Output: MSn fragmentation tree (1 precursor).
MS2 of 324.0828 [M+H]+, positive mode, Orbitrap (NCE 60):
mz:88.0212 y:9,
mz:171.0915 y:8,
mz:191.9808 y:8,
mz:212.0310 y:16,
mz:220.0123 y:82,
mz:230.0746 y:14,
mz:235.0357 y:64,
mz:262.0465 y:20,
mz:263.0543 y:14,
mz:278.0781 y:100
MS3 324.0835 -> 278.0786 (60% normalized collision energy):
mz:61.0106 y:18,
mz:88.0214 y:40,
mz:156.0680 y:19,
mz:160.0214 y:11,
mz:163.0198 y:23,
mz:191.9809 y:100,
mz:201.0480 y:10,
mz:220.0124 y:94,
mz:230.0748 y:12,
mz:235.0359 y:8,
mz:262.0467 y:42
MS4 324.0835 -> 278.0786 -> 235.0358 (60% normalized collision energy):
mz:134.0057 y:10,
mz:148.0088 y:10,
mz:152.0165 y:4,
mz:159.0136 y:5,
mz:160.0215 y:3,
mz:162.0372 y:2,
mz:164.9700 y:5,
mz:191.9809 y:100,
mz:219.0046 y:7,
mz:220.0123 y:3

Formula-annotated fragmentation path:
C14H18N3O2S2+ -(CH2O2)-> C13H16N3S2+ -(C2H5N)-> C11H11N2S2+
What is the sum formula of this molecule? C14H17N3O2S2. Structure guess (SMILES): CSc1nc(N(C)CC(=O)O)c2c3c(sc2n1)CCCC3.
